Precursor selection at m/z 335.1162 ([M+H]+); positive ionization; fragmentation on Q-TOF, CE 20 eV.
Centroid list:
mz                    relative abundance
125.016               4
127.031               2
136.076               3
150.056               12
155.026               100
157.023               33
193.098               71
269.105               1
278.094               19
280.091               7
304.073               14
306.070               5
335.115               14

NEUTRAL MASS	334.1084
PRECURSOR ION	C17H20ClN2O3+
FRAGMENTS	304.073 C16H15ClNO3+, 278.094 C15H17ClNO2+, 193.098 C10H13N2O2+, 155.026 C8H8ClO+, 150.056 C8H8NO2+, 136.076 C8H10NO+, 125.016 C7H6Cl+
NEUTRAL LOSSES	CH5N (methylamine) to 304.073
DIAGNOSTIC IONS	125.016 = chlorobenzyl
FORMULA	C17H19ClN2O3
RDBE	9
GROUPS	amide; methoxy; aniline nitrogen; benzene ring; aryl chloride
SMILES	c1c(Cl)ccc(OC)c1CNc1cc(C(=O)NC)ccc1OC
NAME	3-{[(5-chloro-2-methoxyphenyl)methyl]amino}-4-methoxy-N-methylbenzamide
